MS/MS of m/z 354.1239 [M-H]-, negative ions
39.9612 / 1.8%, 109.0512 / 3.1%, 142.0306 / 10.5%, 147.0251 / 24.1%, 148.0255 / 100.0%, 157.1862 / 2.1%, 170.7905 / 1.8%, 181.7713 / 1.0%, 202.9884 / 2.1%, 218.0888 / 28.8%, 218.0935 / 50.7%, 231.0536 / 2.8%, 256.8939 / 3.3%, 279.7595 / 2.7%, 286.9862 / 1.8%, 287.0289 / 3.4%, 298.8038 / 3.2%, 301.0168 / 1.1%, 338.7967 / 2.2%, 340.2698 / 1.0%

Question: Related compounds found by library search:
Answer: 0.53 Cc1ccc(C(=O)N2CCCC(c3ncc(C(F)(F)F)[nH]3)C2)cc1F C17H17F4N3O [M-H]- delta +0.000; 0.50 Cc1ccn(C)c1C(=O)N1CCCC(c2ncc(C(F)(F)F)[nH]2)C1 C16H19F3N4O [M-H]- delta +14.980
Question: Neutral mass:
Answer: 355.1308
Question: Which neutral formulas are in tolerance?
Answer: C17H17F4N3O (+1.1 ppm), C11H22FN5O5S (-3.9 ppm), C7H18F5N9S (-4.0 ppm), C16H25Cl2F2NO (+8.6 ppm), C7H21ClF3N9S (+8.6 ppm); 72 CHNOPSFCl formulas within 10 ppm
Question: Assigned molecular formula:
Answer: C17H17F4N3O
Question: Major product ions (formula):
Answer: 148.0255 C5H3F3N2-, 147.0251 C9H4FO-, 142.0306 C9H4NO-
Question: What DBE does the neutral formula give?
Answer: 9
Question: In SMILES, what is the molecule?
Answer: Cc1cc(F)ccc1C(=O)N1CCCC(c2ncc(C(F)(F)F)[nH]2)C1
Question: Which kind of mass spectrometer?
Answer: Bruker timsTOF Pro 2
Question: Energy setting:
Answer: 60 eV
Question: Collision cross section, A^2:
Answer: 187.7
